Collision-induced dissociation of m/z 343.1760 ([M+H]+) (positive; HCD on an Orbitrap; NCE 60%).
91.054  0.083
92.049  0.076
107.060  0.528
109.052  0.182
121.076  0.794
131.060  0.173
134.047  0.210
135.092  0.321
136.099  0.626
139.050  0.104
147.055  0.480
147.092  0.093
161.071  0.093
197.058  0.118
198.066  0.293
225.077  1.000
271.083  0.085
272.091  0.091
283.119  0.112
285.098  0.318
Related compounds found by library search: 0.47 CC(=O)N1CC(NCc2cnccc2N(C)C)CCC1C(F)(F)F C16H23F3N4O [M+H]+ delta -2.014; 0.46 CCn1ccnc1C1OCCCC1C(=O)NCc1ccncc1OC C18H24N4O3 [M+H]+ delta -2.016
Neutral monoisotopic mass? 342.1692
Which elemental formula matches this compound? C18H22N4O3
Annotated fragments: 225.077 C12H9N4O+; 136.099 C8H12N2+; 135.092 C8H11N2+
What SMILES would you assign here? CCN(c1ccc(NC(=O)c2cnc(C(=O)OC)cn2)cc1)C(C)C
